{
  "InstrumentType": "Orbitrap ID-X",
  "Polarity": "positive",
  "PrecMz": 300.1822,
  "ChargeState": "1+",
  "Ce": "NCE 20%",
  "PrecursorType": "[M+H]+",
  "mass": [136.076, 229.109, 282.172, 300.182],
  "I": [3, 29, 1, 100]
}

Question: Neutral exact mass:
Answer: 299.1746
Question: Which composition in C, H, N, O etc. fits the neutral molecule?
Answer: C16H21N5O
Question: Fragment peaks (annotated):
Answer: 229.109 C12H13N4O+, 136.076 C8H10NO+
Question: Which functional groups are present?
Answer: amide; piperidine; pyrimidine
Question: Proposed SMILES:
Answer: O=C(NCC1CC1)C1CCCN(c2ncnc3[nH]ccc23)C1
